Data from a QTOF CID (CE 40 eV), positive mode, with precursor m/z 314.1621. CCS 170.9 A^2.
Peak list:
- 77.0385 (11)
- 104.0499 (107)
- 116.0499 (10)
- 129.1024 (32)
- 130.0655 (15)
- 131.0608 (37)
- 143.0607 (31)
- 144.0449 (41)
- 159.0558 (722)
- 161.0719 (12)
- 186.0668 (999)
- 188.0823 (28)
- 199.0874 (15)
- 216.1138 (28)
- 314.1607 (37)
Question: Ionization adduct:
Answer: [M+H]+
Question: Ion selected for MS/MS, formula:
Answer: C16H20N5O2+
Question: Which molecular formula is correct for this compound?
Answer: C16H19N5O2
Question: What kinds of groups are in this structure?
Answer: amide; lactam; benzene ring; piperazine
Question: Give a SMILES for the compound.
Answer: Cc1ccc(-n2cnnc2)c(C(=O)N2CC(=O)N(C)C(C)C2)c1
